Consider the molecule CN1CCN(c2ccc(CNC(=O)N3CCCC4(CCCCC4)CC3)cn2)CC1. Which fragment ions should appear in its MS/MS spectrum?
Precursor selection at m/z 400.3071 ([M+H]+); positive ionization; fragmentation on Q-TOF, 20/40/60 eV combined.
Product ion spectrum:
over 30%: 176.0828, 190.1348, 400.3082
5 to 30%: 121.0767, 133.0768, 134.0848, 178.1347, 202.0984, 233.1410, 343.2502
up to 5%: 98.0844, 147.0925, 161.1080, 194.1548
Ion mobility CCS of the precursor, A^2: 210.0
